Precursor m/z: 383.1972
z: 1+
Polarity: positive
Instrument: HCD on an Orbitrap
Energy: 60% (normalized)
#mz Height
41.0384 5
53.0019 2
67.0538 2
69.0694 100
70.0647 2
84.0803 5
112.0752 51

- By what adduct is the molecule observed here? [M+H]+
- Which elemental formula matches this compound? C22H26N2O4
- Canonical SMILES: O=C(Oc1cccc2c(OC(=O)N3CCCCC3)cccc12)N1CCCCC1
